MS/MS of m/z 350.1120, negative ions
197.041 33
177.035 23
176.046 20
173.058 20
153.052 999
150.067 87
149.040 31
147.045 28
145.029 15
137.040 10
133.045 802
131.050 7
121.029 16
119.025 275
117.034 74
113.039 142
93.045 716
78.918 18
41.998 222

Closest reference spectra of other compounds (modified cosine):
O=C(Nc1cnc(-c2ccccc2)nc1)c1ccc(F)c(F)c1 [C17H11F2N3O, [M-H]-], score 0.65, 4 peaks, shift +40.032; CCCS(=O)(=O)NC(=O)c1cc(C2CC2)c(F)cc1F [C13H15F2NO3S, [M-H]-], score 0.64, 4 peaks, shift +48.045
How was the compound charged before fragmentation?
[M-H]-
Which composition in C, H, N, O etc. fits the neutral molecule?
C17H16F3N3O2
Which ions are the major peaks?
153.052 C9H7F2-; 133.045 C9H6F-; 119.025 C6H3N2O-; 93.045 C5H5N2-; 41.998 CNO-
Q: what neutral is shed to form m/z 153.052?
C8H8FN3O2
Informative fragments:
41.998 = cyanate
Deduced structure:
CNC(=O)c1ccc(NC(=O)C(C)c2ccc(C(F)(F)F)cc2)nc1
Which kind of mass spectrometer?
Orbitrap ID-X
CE:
NCE 60
